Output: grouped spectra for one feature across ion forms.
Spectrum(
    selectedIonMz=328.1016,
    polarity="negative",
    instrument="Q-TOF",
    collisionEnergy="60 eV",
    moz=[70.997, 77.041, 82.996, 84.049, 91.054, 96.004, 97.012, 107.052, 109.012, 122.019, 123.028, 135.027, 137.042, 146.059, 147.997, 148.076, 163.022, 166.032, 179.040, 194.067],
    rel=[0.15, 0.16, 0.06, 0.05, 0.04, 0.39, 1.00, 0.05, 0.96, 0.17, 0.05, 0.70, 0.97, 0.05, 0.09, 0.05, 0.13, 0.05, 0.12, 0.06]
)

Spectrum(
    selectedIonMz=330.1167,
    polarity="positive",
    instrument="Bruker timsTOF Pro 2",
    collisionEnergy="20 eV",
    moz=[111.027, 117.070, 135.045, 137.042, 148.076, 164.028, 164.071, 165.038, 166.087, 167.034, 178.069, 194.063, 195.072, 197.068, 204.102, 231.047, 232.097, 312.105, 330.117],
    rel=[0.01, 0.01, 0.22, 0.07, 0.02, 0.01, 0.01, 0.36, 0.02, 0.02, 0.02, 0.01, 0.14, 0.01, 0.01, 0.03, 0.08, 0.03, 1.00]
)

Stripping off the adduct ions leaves 329.1089 from 328.1016 as [M-H]-; 329.1094 from 330.1167 as [M+H]+.
formula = C18H19NO3S
fragments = from the [M-H]- precursor, 137.042 C8H9S-; 135.027 C8H7S-; 109.012 C6H5S-; 97.012 C5H5S-; 96.004 C5H4S-
smiles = Cc1ccsc1C1CC1C(=O)N(C)Cc1ccc(C(=O)O)cc1
